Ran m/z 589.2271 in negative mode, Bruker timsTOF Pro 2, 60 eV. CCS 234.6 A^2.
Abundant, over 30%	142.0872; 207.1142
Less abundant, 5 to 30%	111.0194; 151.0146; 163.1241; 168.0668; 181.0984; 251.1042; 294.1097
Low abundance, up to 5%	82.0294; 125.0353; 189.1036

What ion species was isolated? [2M-H]-. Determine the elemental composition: C13H17N3O5. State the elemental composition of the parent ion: C26H33N6O10-. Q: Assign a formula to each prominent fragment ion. 294.1097 C13H16N3O5-; 168.0668 C8H10NO3-; 151.0146 C6H3N2O3-; 142.0872 C7H12NO2-; 111.0194 C4H3N2O2-. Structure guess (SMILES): O=C(Cn1ccc(=O)[nH]c1=O)NC1(C(=O)O)CCCCC1.
